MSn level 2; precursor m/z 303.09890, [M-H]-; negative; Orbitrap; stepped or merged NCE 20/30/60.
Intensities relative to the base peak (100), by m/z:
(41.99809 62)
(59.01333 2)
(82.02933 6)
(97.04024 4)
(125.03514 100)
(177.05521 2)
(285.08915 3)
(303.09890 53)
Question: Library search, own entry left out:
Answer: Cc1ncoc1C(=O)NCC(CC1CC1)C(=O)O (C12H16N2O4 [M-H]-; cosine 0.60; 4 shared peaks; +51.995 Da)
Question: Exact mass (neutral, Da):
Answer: 304.1059
Question: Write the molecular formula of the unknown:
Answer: C15H16N2O5
Question: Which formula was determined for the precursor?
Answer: C15H15N2O5-
Question: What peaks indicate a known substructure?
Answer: 59.01333 = acetate or sugar cross-ring ion; 41.99809 = cyanate
Question: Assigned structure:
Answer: COc1cccc(C(CC(=O)O)NC(=O)c2ncoc2C)c1
